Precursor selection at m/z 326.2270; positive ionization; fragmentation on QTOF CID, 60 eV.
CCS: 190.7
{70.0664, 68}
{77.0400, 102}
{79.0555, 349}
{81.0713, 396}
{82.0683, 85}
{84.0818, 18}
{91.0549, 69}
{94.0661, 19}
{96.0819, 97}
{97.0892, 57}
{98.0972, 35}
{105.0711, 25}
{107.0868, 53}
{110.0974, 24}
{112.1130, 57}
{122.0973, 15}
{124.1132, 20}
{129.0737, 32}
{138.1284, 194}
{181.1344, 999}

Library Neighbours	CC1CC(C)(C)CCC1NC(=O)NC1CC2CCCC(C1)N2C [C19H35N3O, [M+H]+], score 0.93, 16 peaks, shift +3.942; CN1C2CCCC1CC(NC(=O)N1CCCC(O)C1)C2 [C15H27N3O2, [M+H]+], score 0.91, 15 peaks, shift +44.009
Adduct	[M+H]+
Formula	C17H31N3OS
Rdbe	4
Groups	tertiary amine, urea, thioether, piperidine
Smiles	C1CCC(SC)C(NC(=O)NC2CC3CCCC(C2)N3C)C1
